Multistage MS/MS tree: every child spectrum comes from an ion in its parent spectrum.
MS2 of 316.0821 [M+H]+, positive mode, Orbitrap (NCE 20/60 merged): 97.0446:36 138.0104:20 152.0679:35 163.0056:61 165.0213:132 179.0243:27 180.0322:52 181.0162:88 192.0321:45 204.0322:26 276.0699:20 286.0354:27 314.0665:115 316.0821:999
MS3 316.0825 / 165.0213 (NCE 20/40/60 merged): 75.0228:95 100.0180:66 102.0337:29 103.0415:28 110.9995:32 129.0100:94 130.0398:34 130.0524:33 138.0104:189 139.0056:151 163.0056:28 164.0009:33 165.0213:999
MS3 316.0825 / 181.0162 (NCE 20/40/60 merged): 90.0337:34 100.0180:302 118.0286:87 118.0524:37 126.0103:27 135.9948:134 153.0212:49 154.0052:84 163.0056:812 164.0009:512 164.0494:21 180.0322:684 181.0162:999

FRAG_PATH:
C14H14ClF3N3+, minus C6H8F3N gives C8H6ClN2+
- what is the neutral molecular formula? C14H13ClF3N3
- Elucidated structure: C1CC(C(F)(F)F)CCN1c1cnc2cc(Cl)ccc2n1
- Which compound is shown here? 6-chloro-2-[4-(trifluoromethyl)piperidin-1-yl]quinoxaline
